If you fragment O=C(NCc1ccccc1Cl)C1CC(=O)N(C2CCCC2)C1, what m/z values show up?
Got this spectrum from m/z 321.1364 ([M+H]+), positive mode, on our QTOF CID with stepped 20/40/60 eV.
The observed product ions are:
89.0386:7 98.0967:51 125.0157:100 224.0481:16 253.0745:33 321.1371:30
CCS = 175.1
